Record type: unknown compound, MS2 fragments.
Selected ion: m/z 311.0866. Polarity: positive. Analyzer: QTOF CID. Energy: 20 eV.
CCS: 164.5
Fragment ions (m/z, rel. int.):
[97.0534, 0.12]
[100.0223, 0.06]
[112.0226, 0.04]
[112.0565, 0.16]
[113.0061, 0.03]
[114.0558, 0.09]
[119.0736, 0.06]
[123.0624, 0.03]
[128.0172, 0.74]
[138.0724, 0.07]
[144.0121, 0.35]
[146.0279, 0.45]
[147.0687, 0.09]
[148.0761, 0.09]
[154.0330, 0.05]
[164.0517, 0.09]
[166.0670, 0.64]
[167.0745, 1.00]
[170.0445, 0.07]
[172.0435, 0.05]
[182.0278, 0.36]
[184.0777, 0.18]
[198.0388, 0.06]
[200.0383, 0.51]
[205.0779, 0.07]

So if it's [M+H]+, the molecule itself is 311.0866 - 1.0073 = 310.0793 Da.
65 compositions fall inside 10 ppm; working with C14H15FN2O3S (+1.9 ppm; RDBE 8).
Taking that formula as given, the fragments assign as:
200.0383 C8H10NO3S+, loss of C6H6FN
198.0388 C9H9FNOS+, loss of C5H7NO2
170.0445 C8H9FNS+, loss of C6H7NO3
166.0670 C9H9FNO+, loss of C5H7NO2S
164.0517 C9H7FNO+, loss of C5H9NO2S
148.0761 C9H10NO+, loss of C5H6FNO2S
138.0724 C8H9FN+, loss of C6H7NO3S
112.0565 C6H7FN+, loss of C8H9NO3S
97.0534 C5H7NO+, loss of C9H9FNO2S
Bond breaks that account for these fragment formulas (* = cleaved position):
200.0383 *C(=O)C(C)S(=O)Cc1cc(C)on1
166.0670 *C(C)C(=O)Nc1ccccc1F
164.0517 *C(C)C(=O)Nc1ccccc1F
148.0761 *c1ccccc1NC(=O)C(*)C
All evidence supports C14H15FN2O3S with the connectivity c1ccc(NC(=O)C(C)S(=O)Cc2cc(C)on2)c(F)c1.
